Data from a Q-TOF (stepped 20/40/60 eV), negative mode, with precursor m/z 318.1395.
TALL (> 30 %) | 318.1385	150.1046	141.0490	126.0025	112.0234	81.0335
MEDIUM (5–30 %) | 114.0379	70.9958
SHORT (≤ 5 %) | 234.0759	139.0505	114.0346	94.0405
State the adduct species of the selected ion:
[M-H]-
Molecule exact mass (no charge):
319.1467
Formula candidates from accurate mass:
C15H21N5OS (+0.3 ppm), C14H25NO5S (+4.5 ppm), C7H20ClF2N9O (+6.4 ppm), C10H19ClFN9 (+10.0 ppm); 32 CHNOPSFCl formulas within 10 ppm
Top-ranked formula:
C15H21N5OS
Connectivity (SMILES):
Cc1nc(C)c(CNC(=O)Nc2cnn(C(C)C3CC3)c2)s1
State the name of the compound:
3-[1-(1-cyclopropylethyl)-1H-pyrazol-4-yl]-1-[(2,4-dimethyl-1,3-thiazol-5-yl)methyl]urea
